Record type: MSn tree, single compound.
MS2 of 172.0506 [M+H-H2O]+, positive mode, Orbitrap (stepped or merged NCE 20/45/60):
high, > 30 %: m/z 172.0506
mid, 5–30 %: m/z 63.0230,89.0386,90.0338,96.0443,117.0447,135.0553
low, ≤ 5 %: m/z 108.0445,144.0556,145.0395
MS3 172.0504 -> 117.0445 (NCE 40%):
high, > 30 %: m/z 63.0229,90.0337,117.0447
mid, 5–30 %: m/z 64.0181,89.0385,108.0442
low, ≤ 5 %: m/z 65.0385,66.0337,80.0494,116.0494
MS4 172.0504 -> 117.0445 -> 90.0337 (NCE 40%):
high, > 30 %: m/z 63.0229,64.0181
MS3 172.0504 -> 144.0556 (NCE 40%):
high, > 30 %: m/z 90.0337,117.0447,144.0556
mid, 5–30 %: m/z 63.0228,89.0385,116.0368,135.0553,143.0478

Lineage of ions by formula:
C9H6N3O+ -(C2HNO)-> C7H5N2+ -(CHN)-> C6H4N+
C9H6N3O+ -(CO)-> C8H6N3+
1. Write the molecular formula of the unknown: C9H7N3O2
2. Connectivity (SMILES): c1(-n2cccn2)ncccc1C(=O)O
